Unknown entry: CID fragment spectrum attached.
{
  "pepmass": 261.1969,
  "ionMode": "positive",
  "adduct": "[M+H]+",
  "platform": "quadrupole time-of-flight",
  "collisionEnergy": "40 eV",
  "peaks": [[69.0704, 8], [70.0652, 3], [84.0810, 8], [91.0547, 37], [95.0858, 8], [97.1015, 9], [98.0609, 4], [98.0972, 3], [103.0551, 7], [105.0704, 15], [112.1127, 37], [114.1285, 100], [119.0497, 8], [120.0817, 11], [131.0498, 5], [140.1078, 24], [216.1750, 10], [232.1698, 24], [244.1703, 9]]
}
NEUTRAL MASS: 260.1889
PRECURSOR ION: C16H25N2O+
FRAGMENTS: 114.1285 C7H16N+; 112.1127 C7H14N+; 91.0547 C7H7+
DIAGNOSTIC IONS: 91.0547 = benzyl/tropylium
FORMULA: C16H24N2O
RDBE: 6
GROUPS: amide, primary amine, benzene ring, long alkyl chain
SMILES: NCC(C(=O)N1CCCCCCC1)c1ccccc1
NAME: 3-amino-1-(azocan-1-yl)-2-phenylpropan-1-one
